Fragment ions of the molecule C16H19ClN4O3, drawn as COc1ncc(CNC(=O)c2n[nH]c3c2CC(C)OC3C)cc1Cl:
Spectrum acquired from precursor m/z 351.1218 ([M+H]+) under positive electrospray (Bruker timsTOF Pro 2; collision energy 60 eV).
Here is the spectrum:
87.0006 (100), 107.0610 (5, C6H7N2+), 114.9954 (14), 128.0271 (14, C6H7ClN+), 135.0561 (28, C7H7N2O+), 142.0064 (14, C6H5ClNO+), 156.0220 (33, C7H7ClNO+), 157.0186 (25), 173.0482 (5, C7H10ClN2O+), 179.0822 (5, C9H11N2O2+), 184.0041 (4), 199.0274 (6, C8H8ClN2O2+)
CCS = 190.1
